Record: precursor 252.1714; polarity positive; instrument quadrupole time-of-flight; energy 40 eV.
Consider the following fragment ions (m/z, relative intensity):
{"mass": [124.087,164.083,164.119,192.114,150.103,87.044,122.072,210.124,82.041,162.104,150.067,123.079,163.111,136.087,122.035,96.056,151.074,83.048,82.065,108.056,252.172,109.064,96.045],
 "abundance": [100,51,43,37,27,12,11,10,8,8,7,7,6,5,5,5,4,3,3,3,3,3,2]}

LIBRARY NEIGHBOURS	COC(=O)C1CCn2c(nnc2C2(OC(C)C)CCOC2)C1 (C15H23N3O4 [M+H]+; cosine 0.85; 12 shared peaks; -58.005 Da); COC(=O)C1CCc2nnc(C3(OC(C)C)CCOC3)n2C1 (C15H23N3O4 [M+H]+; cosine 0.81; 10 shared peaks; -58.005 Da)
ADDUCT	[M+H]+
NEUTRAL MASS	251.1634
CANDIDATE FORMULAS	C10H22FN3O3 (-1.6 ppm), C13H21N3O2 (+3.0 ppm), C11H26NO3P (-3.6 ppm), C8H22ClN7 (+6.4 ppm); 5 CHNOPSFCl formulas within 10 ppm
FORMULA	C13H21N3O2
SMILES	C1CCc2nnc(C3(OC(C)C)CCOC3)n2C1
